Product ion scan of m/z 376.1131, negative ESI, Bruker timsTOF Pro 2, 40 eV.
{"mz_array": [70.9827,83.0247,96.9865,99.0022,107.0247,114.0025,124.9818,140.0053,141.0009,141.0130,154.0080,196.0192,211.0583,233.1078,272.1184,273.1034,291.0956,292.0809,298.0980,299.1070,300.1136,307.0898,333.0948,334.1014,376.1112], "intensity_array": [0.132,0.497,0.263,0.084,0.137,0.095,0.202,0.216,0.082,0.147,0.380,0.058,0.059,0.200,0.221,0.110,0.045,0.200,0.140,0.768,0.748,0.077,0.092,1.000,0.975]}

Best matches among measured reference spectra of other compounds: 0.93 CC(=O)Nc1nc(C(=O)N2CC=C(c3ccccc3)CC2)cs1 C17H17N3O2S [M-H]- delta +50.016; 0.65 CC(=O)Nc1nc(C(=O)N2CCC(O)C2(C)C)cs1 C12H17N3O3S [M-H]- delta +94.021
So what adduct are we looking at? [M-H]-
Provide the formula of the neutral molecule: C21H19N3O2S
Which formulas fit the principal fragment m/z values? 334.1014 C19H16N3OS-, 154.0080 C5H4N3OS-, 141.0130 C5H5N2OS-, 140.0053 C5H4N2OS-, 124.9818 C4HN2OS-, 114.0025 C4H4NOS-, 99.0022 C3H3N2S-, 96.9865 C3HN2S-
Unsaturation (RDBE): 14
Identify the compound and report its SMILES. C(C)(=O)Nc1nc(C(=O)N2CC=C(c3cccc4ccccc34)CC2)cs1
